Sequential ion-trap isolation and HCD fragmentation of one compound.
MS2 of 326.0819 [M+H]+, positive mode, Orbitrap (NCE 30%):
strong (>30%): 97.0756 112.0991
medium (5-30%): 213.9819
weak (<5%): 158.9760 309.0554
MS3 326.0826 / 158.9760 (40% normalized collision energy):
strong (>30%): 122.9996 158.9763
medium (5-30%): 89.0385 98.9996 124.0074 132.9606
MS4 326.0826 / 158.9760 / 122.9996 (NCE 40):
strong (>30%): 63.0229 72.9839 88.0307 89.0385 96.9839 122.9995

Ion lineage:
C15H18Cl2N3O+, minus C8H13N3O gives C7H5Cl2+, minus ClH gives C7H4Cl+
formula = C15H17Cl2N3O
smiles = COc1c(C(C#N)N2N=C(C)CC2(C)C)ccc(Cl)c1Cl
